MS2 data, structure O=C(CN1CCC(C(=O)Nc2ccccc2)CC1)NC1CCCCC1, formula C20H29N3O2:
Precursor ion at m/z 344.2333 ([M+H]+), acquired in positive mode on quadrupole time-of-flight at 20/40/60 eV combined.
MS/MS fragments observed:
344.2347 100 C20H30N3O2+
251.1764 67 C14H23N2O2+
223.1815 6 C13H23N2O+
217.1346 91 C13H17N2O+
188.1079 7 C12H14NO+
174.0922 19 C11H12NO+
132.0451 4 C8H6NO+
124.0766 16 C7H10NO+
120.0452 5 C7H6NO+
112.0771 3 C6H10NO+
106.0658 5 C7H8N+
96.0819 25 C6H10N+
94.0663 4 C6H8N+
92.0505 3 C6H6N+
